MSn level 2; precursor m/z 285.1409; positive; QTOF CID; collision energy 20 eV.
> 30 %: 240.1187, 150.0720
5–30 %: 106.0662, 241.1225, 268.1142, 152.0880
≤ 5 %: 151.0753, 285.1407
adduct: [M+H]+
formula: C17H17FN2O
fragments: 268.1142 C17H15FNO+, 240.1187 C16H15FN+, 152.0880 C9H11FN+, 150.0720 C9H9FN+
smiles: NC(C(=O)N1CCc2ccc(F)cc2C1)c1ccccc1
name: 2-amino-1-(7-fluoro-1,2,3,4-tetrahydroisoquinolin-2-yl)-2-phenylethan-1-one
